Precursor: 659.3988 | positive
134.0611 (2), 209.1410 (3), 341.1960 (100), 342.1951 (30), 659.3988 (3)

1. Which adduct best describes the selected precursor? [2M+Na]+
2. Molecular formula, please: C17H26N4O2
3. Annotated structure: CC1C(N2CCOCC2)CCN1C(=O)c1cn(C)nc1C1CC1
4. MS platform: Bruker timsTOF Pro 2
5. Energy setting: stepped 20/40/60 eV
6. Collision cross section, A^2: 276.1
